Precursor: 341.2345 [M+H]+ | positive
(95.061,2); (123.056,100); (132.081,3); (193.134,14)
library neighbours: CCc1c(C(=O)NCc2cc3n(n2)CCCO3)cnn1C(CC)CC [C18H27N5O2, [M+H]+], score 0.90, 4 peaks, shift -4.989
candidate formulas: C20H28N4O (+2.7 ppm), C19H33ClN2O (-2.7 ppm), C16H33FO6 (+3.3 ppm), C20H36S2 (+4.1 ppm), C13H25FN10 (+7.2 ppm); 20 CHNOPSFCl formulas within 10 ppm
formula: C20H28N4O
groups: amide, pyridine, pyrazole
name: 5-ethyl-1-(pentan-3-yl)-N-{[1-(pyridin-2-yl)cyclopropyl]methyl}-1H-pyrazole-4-carboxamide
smiles: CCc1c(C(=O)NCC2(c3ccccn3)CC2)cnn1C(CC)CC
instrument: Bruker timsTOF Pro 2
collision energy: 40 eV
ccs: 189.2
